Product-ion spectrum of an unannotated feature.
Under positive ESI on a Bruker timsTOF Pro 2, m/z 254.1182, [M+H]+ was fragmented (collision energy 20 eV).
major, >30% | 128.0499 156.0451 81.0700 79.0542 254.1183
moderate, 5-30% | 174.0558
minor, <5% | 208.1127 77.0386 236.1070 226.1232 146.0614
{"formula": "C16H15NO2", "groups": "ester, benzene ring, pyridine", "smiles": "n1ccc2ccccc2c1C(=O)OC1(C2CC2)CC1"}
